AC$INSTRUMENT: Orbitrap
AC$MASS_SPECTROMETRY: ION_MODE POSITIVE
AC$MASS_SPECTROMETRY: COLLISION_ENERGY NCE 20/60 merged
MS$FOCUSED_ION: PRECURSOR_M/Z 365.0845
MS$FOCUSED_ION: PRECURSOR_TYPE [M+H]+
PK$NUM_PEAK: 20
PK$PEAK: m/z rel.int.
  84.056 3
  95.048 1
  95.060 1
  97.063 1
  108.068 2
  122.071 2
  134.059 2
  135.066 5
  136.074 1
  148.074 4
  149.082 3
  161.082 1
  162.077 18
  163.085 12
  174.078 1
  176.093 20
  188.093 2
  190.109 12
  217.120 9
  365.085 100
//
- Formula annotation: C14H16N6O2S2
- Deduced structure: n1nc2cc(N3CCN(S(=O)(=O)c4cccs4)CC3)cnn2c1C
- Compound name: 1-{3-METHYL-[1,2,4]TRIAZOLO[4,3-B]PYRIDAZIN-7-YL}-4-(THIOPHENE-2-SULFONYL)PIPERAZINE
